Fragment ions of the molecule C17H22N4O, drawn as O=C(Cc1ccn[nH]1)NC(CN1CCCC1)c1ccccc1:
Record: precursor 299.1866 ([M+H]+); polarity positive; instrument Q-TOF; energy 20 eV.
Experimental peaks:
228.113;100%
299.187;95%
174.128;34%
108.056;15%
120.081;8%
121.066;4%
191.155;2%
Ion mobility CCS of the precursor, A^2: 172.8
